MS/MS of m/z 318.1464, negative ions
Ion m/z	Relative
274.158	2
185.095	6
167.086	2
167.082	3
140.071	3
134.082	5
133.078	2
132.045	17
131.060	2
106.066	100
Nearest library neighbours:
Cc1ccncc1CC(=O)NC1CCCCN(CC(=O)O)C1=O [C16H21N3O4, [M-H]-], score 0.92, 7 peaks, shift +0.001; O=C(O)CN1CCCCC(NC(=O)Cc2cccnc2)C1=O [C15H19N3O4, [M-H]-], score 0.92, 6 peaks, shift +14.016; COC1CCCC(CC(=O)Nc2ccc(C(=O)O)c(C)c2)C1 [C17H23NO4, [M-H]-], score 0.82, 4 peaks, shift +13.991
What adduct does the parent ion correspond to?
[M-H]-
Candidate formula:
C16H21N3O4
Calculate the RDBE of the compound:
8
Which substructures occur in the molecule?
carboxylic acid; amide; lactam; pyridine
Compound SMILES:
Cc1ccc(CC(=O)NC2CCCCN(CC(=O)O)C2=O)cn1
Can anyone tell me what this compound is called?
2-{3-[2-(6-methylpyridin-3-yl)acetamido]-2-oxoazepan-1-yl}acetic acid
Instrument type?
Bruker timsTOF Pro 2
CE:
40 eV
Collision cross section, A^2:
175.6
